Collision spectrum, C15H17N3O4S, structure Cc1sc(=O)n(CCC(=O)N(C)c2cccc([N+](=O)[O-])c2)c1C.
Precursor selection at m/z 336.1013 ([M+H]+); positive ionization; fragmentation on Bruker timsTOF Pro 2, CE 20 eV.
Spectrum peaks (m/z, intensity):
207.0775 29
186.0398 59
184.0438 999
142.0331 91
130.0332 79
Ion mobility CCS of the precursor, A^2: 177.0
